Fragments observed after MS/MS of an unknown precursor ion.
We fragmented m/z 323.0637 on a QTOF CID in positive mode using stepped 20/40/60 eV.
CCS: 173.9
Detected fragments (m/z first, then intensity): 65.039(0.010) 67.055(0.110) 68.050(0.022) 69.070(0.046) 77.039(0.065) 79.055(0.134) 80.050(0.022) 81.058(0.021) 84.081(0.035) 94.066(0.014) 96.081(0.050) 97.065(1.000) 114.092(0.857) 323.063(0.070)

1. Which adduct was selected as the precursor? [M+H]+
2. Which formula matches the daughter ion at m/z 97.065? C6H9O+
3. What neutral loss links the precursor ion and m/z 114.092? C6H5ClFNO2S
4. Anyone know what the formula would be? C12H16ClFN2O3S
5. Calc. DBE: 5
6. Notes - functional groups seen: primary amine; sulfonamide; benzene ring; aryl fluoride; aryl chloride
7. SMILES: c1c(F)cc(S(=O)(=O)NC2(CN)CCOCC2)cc1Cl
